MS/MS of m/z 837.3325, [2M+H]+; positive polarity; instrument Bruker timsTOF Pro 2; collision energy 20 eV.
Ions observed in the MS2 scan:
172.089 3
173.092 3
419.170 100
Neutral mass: 418.1617
Determine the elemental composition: C21H21F3N4O2
Structure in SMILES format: c1(COCC(F)(F)F)ccc(C(=O)N(C)C(C)c2ccc(-n3cncn3)cc2)cc1
